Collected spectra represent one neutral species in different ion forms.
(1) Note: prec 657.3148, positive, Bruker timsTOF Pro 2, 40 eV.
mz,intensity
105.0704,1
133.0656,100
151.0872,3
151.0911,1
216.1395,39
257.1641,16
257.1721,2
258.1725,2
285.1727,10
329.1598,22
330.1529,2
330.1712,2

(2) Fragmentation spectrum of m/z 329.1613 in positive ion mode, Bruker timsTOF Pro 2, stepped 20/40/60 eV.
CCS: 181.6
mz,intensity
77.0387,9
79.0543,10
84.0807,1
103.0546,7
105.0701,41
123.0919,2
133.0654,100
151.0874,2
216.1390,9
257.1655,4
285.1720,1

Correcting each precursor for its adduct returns 328.1538 from 657.3148 as [2M+H]+; 328.1540 from 329.1613 as [M+H]+.
Formula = C17H20N4O3
Fragments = from the [2M+H]+ precursor, 329.1598 C17H21N4O3+; 285.1727 C16H21N4O+; 216.1395 C14H18NO+; 133.0656 C9H9O+
Smiles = Cc1ccc(C(=O)N2CCCC(n3cc(C(=O)O)nn3)C2)cc1C
